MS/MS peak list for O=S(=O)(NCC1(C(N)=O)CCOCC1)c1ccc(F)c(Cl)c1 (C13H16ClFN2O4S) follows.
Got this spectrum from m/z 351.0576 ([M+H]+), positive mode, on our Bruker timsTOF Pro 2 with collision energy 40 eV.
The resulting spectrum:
│ Peak m/z │ RelativeIntensity [%] │ ion │
│ 79.0549 │ 6 │  │
│ 80.0499 │ 5 │ C5H6N+ │
│ 82.0669 │ 6 │ C5H8N+ │
│ 83.0734 │ 7 │ C5H9N+ │
│ 84.0803 │ 9 │ C5H10N+ │
│ 97.0652 │ 31 │ C6H9O+ │
│ 128.9906 │ 42 │ C6H3ClF+ │
│ 156.9964 │ 57 │  │
│ 192.9524 │ 100 │ C6H3ClFO2S+ │
│ 221.9804 │ 8 │ C7H6ClFNO2S+ │
│ 276.0244 │ 23 │ C11H12ClFNO2S+ │
│ 276.0313 │ 5 │  │
CCS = 177.6
